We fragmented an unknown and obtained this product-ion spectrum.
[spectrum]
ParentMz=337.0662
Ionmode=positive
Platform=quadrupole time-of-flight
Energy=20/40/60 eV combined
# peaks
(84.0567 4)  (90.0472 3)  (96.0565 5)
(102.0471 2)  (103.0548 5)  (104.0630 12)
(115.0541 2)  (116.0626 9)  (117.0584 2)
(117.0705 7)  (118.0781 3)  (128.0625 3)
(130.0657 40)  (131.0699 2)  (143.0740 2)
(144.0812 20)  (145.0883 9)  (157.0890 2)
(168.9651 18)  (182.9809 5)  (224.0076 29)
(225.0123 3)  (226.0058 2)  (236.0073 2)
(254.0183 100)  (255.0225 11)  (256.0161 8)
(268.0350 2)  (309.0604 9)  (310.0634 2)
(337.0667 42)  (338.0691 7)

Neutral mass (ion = [M+H]+): 337.0662 - 1.0073 = 336.0589 Da.
The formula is C14H17BrN4O (+1.0 ppm, RDBE 8).
Formulas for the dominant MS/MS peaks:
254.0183 C11H13BrNO+, loss of C3H5N3
224.0076 C10H11BrN+, loss of C4H7N3O
168.9651 C7H6Br+, loss of C7H12N4O
144.0812 C10H10N+, loss of C4H8BrN3O
130.0657 C9H8N+, loss of C5H10BrN3O
117.0705 C9H9+, loss of C5H9BrN4O
116.0626 C9H8+, loss of C5H10BrN4O
104.0630 C8H8+, loss of C6H10BrN4O
103.0548 C8H7+, loss of C6H11BrN4O
Q: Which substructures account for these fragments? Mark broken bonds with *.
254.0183 *CN1CCOC(c2ccccc2Br)C1
168.9651 *C(*)c1ccccc1Br
The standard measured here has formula C14H17BrN4O and structure Cn1nncc1CN1CCOC(c2ccccc2Br)C1.
